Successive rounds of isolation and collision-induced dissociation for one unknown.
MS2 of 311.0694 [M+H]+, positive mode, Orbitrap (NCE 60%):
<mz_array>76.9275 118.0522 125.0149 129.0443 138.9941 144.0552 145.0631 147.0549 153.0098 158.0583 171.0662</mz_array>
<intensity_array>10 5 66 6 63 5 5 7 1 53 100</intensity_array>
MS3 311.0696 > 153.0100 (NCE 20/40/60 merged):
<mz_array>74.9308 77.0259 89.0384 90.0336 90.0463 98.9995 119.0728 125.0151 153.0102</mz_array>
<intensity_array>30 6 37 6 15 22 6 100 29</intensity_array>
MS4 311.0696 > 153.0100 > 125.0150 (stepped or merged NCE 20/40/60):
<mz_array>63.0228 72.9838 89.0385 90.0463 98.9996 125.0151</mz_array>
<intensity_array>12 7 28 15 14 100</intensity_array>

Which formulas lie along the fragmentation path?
C16H12ClN4O+ -(C8H6N4)-> C8H6ClO+ -(CO)-> C7H6Cl+
- Determine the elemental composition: C16H11ClN4O
- Molecular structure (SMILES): c1cc(Cl)ccc1C(=O)Cn1c2ccccc2n2ncnc12
- Common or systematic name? 1-(4-chlorophenyl)-2-(4H-[1,2,4]triazolo[1,5-a]benzimidazol-4-yl)ethanone
